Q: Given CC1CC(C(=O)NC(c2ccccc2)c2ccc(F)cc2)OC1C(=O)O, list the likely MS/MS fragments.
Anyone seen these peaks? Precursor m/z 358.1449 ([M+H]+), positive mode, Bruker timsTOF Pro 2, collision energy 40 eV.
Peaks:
165.070 41% "C13H9+"
183.061 6% "C13H8F+"
185.077 100% "C13H10F+"
CCS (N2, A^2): 187.0
